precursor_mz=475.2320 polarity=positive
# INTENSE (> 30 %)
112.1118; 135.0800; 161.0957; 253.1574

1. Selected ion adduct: [M+H]+
2. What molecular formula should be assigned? C26H34O8
3. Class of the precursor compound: Steroids and steroid derivatives / Pregnane steroids
4. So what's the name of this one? Methylprednisolone hemisuccinate
5. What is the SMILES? CC1CC2C(C(O)CC3(C)C2CCC3(O)C(=O)COC(=O)CCC(=O)O)C2(C)C=CC(=O)C=C12
6. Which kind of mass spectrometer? Orbitrap ID-X
7. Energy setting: NCE 30%
